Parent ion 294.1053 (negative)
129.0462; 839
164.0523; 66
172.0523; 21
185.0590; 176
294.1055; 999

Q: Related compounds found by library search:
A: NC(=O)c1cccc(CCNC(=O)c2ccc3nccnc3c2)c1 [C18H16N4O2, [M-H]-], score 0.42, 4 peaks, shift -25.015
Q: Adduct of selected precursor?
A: [M-H]-
Q: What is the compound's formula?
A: C17H14FN3O
Q: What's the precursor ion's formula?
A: C17H13FN3O-
Q: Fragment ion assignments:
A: 185.0590 C10H7N3O-; 164.0523 C9H7FNO-; 129.0462 C8H5N2-
Q: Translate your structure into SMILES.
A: O=C(NCCc1ccc(F)cc1)c1ccc2nccnc2c1
Q: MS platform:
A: Bruker timsTOF Pro 2
Q: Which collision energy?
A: 20/40/60 eV combined
Q: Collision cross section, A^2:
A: 172.5
